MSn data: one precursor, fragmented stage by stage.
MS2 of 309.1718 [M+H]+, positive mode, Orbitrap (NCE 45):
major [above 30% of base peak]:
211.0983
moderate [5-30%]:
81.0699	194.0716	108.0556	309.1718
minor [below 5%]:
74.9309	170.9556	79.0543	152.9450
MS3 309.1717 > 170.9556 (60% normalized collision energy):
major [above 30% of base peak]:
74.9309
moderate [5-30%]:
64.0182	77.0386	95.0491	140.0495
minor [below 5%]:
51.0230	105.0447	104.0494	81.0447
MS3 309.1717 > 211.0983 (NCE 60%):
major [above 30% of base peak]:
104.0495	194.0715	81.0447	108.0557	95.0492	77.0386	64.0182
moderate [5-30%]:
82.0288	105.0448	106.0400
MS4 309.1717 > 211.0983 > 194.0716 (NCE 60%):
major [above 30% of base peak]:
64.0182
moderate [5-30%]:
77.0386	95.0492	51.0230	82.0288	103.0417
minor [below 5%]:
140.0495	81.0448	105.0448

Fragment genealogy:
C18H21N4O+ -(C6H10O)-> C12H11N4+ -(H3N)-> C12H8N3+
Formula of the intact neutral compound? C18H20N4O
Report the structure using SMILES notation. n1c(-c2ccccc2)nc(NC2CCC(O)CC2)c2cc[nH]c12
Proper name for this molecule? Derenofylline
